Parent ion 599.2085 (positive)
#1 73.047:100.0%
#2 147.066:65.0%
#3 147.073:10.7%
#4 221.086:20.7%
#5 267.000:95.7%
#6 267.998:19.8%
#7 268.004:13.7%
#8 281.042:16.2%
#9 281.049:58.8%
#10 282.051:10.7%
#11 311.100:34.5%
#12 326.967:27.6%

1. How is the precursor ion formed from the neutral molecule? [2M+Na]+
2. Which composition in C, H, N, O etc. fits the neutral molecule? C13H15F3N2O2
3. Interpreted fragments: 221.086 C10H12F2N2Na+
4. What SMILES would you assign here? c1c(OC)ccc(CNC(=O)NC2CC2)c1C(F)(F)F
5. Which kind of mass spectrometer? Bruker timsTOF Pro 2
6. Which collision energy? 60 eV
7. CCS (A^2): 229.3
